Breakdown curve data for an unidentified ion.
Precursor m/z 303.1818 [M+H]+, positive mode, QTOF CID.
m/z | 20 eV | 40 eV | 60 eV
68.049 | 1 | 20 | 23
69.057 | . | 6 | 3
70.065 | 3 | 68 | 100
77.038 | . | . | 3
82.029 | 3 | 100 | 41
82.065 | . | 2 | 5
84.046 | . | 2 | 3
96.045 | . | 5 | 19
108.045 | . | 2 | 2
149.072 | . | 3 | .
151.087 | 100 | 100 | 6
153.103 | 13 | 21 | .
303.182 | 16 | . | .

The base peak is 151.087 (C8H11N2O+) when the collision energy is low and 70.065 (C4H8N+) when it is high.
- What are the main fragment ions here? 153.103 C8H13N2O+; 151.087 C8H11N2O+; 96.045 C5H6NO+; 82.029 C4H4NO+; 70.065 C4H8N+; 68.049 C4H6N+
- Suggest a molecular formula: C16H22N4O2
- Best-matching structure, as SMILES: CN(C)Cc1cc(OC2CCN(Cc3cocn3)C2)ccn1
